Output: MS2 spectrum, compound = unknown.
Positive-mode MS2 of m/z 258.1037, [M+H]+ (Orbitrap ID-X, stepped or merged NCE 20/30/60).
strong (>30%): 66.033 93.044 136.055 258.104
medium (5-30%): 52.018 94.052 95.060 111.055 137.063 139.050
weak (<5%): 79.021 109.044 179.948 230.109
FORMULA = C14H12FN3O
GROUPS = amide, benzene ring, pyrimidine, aryl fluoride
SMILES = Cc1cc(C(=O)N2CCc3cc(F)ccc32)ncn1
